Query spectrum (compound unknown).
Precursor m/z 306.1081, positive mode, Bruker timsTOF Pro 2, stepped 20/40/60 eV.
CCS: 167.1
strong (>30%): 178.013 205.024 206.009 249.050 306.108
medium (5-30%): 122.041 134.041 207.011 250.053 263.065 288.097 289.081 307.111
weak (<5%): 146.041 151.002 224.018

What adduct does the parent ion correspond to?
[M+H]+
Identify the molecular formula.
C15H16FN3OS
SMILES:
CC1CN(C(=O)c2csc(-c3ccccc3F)n2)CCN1
